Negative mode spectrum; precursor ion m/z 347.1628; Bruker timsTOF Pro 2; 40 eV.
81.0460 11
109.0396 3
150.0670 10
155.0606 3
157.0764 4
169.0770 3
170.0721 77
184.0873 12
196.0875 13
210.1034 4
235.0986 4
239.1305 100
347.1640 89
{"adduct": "[M-H]-", "formula": "C19H20N6O", "groups": "amide, benzene ring, piperazine, pyrazole, pyrimidine", "name": "4-[4-(5-methyl-1H-pyrazole-4-carbonyl)piperazin-1-yl]-2-phenylpyrimidine", "smiles": "Cc1[nH]ncc1C(=O)N1CCN(c2ccnc(-c3ccccc3)n2)CC1"}
